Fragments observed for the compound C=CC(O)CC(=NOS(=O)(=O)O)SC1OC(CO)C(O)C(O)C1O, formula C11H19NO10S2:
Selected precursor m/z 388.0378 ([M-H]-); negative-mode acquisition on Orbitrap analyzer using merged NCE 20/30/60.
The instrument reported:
74.990 [72%] [C2H3OS-] 79.957 [11%] [O3S-] 95.952 [46%] [O4S-] 96.960 [100%] [HO4S-] 135.970 [9%] [C2H2NO4S-]
146.027 [6%] [C5H8NO2S-] 178.063 [7%] 195.032 [8%] [C6H11O5S-] 259.012 [6%] 388.037 [89%] [C11H18NO10S2-]
